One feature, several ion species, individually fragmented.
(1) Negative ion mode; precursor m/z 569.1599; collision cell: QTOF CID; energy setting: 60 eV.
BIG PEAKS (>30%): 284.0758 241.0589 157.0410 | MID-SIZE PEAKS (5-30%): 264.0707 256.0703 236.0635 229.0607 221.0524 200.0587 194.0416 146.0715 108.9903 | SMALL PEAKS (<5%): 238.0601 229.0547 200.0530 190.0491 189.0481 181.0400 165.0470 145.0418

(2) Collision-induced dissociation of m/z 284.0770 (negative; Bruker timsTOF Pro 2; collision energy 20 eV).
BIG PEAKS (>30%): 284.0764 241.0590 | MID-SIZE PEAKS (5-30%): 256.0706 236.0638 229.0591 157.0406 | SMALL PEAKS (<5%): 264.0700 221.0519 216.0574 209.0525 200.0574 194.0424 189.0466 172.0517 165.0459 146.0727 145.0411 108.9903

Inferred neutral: 285.0836 from 569.1599 as [2M-H]-, 285.0843 from 284.0770 as [M-H]-
- What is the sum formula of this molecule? C11H10F3N5O
- Which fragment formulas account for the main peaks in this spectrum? from the [2M-H]- precursor, 264.0707 C11H8F2N5O-; 108.9903 C3F3O-
- Structure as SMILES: O=C(CC(F)(F)F)Nc1ccc(Cc2nnn[nH]2)cc1
